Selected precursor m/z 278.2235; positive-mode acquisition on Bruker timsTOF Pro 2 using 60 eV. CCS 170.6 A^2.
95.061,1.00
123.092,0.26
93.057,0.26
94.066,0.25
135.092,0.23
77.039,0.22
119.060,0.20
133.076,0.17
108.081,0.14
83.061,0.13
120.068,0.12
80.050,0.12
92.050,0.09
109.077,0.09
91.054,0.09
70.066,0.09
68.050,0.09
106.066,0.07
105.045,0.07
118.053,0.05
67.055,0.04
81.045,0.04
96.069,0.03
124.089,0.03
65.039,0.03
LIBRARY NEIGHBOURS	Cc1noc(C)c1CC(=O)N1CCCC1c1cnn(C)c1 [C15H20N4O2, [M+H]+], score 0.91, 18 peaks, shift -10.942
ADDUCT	[M+H]+
FORMULA	C16H27N3O
PRECURSOR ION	C16H28N3O+
SMILES	CCCC(CCC)C(=O)N1CCC(c2cnn(C)c2)C1
